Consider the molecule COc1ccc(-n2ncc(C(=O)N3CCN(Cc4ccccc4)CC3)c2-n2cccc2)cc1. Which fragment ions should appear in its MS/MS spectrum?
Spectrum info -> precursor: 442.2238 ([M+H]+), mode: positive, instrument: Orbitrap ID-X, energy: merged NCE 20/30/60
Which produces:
strong (>30%): 266.092 [C15H12N3O2+] 223.074
medium (5-30%): 442.223 [C26H28N5O2+] 251.069 [C14H9N3O2+]
weak (<5%): 238.098 [C14H12N3O+] 199.050 [C11H7N2O2+] 195.079 171.056 [C10H7N2O+]
